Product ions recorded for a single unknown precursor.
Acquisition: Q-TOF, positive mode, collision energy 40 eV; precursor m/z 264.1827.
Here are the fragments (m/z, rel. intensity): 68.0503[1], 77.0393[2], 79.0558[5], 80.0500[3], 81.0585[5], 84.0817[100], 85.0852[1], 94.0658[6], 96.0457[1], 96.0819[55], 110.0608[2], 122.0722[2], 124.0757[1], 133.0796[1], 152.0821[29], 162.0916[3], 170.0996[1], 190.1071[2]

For [M+H]+ the neutral molecule weighs 264.1827 - 1.0073 = 263.1754.
Of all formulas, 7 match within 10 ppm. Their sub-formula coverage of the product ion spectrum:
C10H22FN5O2 -1.3 ppm, 83%
C13H21N5O +3.1 ppm, 98%
C11H26N3O2P -3.2 ppm, 75%
C12H25NO5 +8.2 ppm, 46%
C10H25N5OS -9.7 ppm, 74%
Fragment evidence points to C13H21N5O; deviation +3.1 ppm, 6 rings plus double bonds.
Main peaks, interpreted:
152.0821 C7H10N3O+, loss of C6H12N2
96.0819 C6H10N+, loss of C7H12N4O
94.0658 C6H8N+, loss of C7H14N4O
84.0817 C5H10N+, loss of C8H12N4O
81.0585 C5H7N+, loss of C8H15N4O
79.0558 C6H7+, loss of C7H15N5O
Annotated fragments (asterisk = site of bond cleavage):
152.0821 *C(=O)c1nnn(CC)c1CC
96.0819 *C1CC2(C1)CC2N
94.0658 *C1CC2(C1)CC2N
84.0817 *CC1(C*)CC1N
Hence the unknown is C12(CC(NC(=O)c3nnn(CC)c3CC)C1)CC2N, corresponding to C13H21N5O.
Chiral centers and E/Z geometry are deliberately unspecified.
